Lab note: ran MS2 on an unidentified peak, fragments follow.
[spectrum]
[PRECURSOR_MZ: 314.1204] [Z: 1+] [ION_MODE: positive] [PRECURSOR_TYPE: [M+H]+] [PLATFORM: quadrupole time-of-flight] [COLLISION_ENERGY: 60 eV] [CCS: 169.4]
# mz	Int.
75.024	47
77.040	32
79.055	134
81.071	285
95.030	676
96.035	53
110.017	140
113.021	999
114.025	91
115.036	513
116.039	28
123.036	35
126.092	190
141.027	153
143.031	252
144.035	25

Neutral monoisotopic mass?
313.1126
Which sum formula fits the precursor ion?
C15H18F2NO4+
Which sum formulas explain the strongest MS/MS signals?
115.036 C6H5F2+; 113.021 C6H3F2+; 81.071 C6H9+
The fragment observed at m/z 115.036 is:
C6H5F2+
Fragment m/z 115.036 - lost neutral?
C9H13NO4
What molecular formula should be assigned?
C15H17F2NO4
Equivalents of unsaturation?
7
Which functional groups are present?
carboxylic acid, amide, benzene ring, aryl fluoride
Chemical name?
4-[2-(2,4-difluorophenoxy)acetamido]cyclohexane-1-carboxylic acid
SMILES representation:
O=C(COc1ccc(F)cc1F)NC1CCC(C(=O)O)CC1
